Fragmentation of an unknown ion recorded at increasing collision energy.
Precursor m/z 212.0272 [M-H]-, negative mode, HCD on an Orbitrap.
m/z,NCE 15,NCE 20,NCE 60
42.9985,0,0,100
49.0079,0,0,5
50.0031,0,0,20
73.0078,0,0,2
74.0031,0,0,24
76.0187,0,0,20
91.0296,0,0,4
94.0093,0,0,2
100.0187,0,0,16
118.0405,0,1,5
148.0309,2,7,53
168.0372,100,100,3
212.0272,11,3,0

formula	C8H5F2N3O2
smiles	O=C(O)c1ccc2nnc(C(F)F)n2c1
